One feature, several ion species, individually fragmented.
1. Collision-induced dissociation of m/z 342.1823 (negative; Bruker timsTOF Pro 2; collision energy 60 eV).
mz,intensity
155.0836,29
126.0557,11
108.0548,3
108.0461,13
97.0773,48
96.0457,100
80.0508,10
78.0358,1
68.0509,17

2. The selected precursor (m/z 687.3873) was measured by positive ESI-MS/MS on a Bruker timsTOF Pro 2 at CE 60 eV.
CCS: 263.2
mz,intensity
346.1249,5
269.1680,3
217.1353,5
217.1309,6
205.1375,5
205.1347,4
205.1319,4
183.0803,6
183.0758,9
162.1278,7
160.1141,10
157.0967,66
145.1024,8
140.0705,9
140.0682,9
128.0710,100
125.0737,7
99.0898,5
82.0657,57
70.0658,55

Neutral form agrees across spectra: 343.1896 from 342.1823 as [M-H]-; 343.1900 from 687.3873 as [2M+H]+.
1. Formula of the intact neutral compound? C19H25N3O3
2. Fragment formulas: from the [2M+H]+ precursor, 160.1141 C11H14N+, 140.0705 C7H10NO2+, 128.0710 C6H10NO2+, 82.0657 C5H8N+, 70.0658 C4H8N+
3. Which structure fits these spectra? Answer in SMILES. O=C1COC2(CCN(C(=O)NCC3CC(c4ccccc4)C3)CC2)N1
4. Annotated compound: 3-oxo-N-[(3-phenylcyclobutyl)methyl]-1-oxa-4,8-diazaspiro[4.5]decane-8-carboxamide
